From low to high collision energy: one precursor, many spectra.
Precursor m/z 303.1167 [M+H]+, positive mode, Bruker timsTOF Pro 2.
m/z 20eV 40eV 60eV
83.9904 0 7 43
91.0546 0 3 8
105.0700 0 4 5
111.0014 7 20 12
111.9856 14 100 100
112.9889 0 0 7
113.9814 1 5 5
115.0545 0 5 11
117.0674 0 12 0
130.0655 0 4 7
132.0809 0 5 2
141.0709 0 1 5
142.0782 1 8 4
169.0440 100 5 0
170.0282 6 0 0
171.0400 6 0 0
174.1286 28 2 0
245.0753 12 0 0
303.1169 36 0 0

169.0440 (C7H9N2OS+) is most intense at low collision energy but is overtaken by 111.9856 (C4H2NOS+) at high collision energy.
Key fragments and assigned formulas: 245.0753 C13H13N2OS+; 174.1286 C12H16N+; 169.0440 C7H9N2OS+; 115.0545 C9H7+; 111.9856 C4H2NOS+; 111.0014 C4H3N2S+; 83.9904 C3H2NS+. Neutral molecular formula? C16H18N2O2S. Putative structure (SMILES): Cc1ccccc1C1CN(C(=O)c2cscn2)C(C)CO1. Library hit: 5-methyl-2-(2-methylphenyl)-4-(1,3-thiazole-4-carbonyl)morpholine.
